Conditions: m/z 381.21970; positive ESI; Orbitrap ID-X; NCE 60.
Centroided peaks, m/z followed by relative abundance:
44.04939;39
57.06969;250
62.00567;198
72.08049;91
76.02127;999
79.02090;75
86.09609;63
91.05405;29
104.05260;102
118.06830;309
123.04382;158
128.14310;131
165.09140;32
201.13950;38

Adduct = [M+H]+
Formula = C20H32N2O3S
Class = Coumarans
Smiles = CCCCN(CCCC)SN(C)C(=O)Oc1cccc2c1OC(C)(C)C2
Name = Carbosulfan
